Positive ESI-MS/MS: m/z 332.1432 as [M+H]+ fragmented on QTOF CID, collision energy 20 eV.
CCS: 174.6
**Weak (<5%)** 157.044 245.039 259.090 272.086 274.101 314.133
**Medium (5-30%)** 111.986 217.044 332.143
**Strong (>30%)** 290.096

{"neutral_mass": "331.1354", "precursor_ion": "C17H22N3O2S+", "fragments": "290.096 C14H16N3O2S+; 272.086 C14H14N3OS+; 259.090 C14H15N2OS+; 217.044 C11H9N2OS+; 111.986 C4H2NOS+", "neutral_losses": "C3H6 (propene) to 290.096", "formula": "C17H21N3O2S", "rdbe": "9", "groups": "amide; benzene ring; thiazole", "smiles": "CC(C)N(C(=O)c1cscn1)c1ccc(CC(=O)N(C)C)cc1"}
